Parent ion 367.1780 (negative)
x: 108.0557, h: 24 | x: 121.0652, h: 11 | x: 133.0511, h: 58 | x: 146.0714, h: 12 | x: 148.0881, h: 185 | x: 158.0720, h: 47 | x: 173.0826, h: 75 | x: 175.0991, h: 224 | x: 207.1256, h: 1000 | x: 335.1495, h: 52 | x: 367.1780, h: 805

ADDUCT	[M-H]-
NEUTRAL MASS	368.1848
FORMULA	C20H24N4O3
FRAGMENTS	207.1256 C10H15N4O-, 175.0991 C9H11N4-, 173.0826 C9H9N4-, 148.0881 C8H10N3-, 133.0511 C6H5N4-
SMILES	COC1CC(c2nc(C3CC3)n[nH]2)N(C(=O)C2OCCc3ccccc32)C1
INSTRUMENT	Bruker timsTOF Pro 2
COLLISION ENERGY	20/40/60 eV combined
CCS	191.1
